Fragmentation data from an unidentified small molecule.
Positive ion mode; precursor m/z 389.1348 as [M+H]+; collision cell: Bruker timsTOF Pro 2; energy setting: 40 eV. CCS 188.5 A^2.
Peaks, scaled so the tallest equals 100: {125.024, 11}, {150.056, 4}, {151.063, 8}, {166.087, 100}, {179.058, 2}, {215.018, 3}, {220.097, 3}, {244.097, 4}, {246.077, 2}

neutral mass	388.1271
precursor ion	C19H21N2O7+
formula	C19H20N2O7
smiles	COc1ccc(N2CC(C(=O)NCc3ccc(C(=O)O)o3)CC2=O)cc1OC
